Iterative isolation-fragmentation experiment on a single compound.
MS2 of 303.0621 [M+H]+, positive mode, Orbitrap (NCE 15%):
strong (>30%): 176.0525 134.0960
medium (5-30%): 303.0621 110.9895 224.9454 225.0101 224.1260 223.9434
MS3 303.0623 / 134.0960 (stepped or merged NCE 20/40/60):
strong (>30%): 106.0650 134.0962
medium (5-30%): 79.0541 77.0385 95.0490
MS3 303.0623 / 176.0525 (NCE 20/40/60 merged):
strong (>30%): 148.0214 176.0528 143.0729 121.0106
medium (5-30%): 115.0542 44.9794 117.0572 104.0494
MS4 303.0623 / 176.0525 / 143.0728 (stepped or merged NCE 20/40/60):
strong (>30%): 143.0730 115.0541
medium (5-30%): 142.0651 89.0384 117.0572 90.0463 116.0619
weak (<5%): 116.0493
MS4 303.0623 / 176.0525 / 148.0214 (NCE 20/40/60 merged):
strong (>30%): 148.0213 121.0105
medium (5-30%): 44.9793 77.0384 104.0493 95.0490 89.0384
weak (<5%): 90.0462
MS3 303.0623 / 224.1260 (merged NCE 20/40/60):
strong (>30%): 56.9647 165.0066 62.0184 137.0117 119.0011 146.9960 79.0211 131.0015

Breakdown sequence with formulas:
C15H15N2OS2+, minus C6H3NOS2 gives C9H12N+
C15H15N2OS2+, minus C5H5NOS gives C10H10NS+, minus HS gives C10H9N+
C15H15N2OS2+, minus C5H5NOS gives C10H10NS+, minus C2H4 gives C8H6NS+
1. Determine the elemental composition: C15H14N2OS2
2. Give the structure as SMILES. O=C(NC(=S)N1CCCc2ccccc21)c1cccs1
